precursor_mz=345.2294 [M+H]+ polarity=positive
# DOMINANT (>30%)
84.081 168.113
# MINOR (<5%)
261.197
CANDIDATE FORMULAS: C12H28N10S (+0.6 ppm), C10H30FN8O2P (+2.3 ppm), C19H28N4O2 (+2.6 ppm), C16H32ClF3N2 (+4.4 ppm); 13 CHNOPSFCl formulas within 5 ppm
FORMULA: C19H28N4O2
PRECURSOR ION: C19H29N4O2+
FRAGMENTS: 168.113 C8H14N3O+; 84.081 C5H10N+
DIAGNOSTIC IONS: 84.081 = tetrahydropyridinium (piperidine type)
SMILES: Cc1noc(C2CCCCN2C(=O)NC2CC3CC2C2CCCC32)n1
INSTRUMENT: Orbitrap ID-X
COLLISION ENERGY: NCE 20%
